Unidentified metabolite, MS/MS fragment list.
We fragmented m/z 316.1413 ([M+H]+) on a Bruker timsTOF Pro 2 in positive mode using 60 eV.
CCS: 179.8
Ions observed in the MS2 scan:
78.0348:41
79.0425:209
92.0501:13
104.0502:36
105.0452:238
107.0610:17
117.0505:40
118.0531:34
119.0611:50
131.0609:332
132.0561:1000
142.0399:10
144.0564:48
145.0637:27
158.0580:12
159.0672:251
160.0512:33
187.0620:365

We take [M+H]+, so the intact neutral weighs 316.1413 - 1.0073 = 315.1340 Da.
Elemental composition C15H17N5O3 (+2.8 ppm, RDBE 10), picked from 37 formulas within 10 ppm.
Formulas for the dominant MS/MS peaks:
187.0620 C9H7N4O+, loss of C6H11NO2
159.0672 C8H7N4+, loss of C7H11NO3
119.0611 C7H7N2+, loss of C8H11N3O3
105.0452 C6H5N2+, loss of C9H13N3O3
79.0425 C5H5N+, loss of C10H13N4O3
Annotated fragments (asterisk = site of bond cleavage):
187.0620 *C(=O)Nc1cnn(-c2ccncc2)c1
159.0672 *Nc1cnn(-c2ccncc2)c1
79.0425 *c1ccncc1
Output: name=1-{[1-(pyridin-4-yl)-1H-pyrazol-4-yl]carbamoyl}piperidine-3-carboxylic acid; formula=C15H17N5O3; smiles=O=C(O)C1CCCN(C(=O)Nc2cnn(-c3ccncc3)c2)C1
